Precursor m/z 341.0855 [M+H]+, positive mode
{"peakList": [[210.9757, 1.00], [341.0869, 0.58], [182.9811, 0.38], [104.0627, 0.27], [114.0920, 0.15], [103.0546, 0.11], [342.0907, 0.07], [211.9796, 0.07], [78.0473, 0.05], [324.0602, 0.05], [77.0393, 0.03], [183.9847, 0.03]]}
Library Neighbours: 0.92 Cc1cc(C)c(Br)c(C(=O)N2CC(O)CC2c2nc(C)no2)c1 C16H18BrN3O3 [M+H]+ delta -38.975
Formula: C15H21BrN2O2
Fragments: 324.0602 C15H19BrNO2+, 210.9757 C9H8BrO+, 182.9811 C8H8Br+, 114.0920 C6H12NO+, 104.0627 C8H8+, 103.0546 C8H7+, 78.0473 C6H6+, 77.0393 C6H5+
Rdbe: 6
Smiles: Cc1cc(C(=O)NCC2CNCCCO2)c(C)cc1Br
Instrument: Bruker timsTOF Pro 2
Collision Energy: stepped 20/40/60 eV
Ccs: 176.1
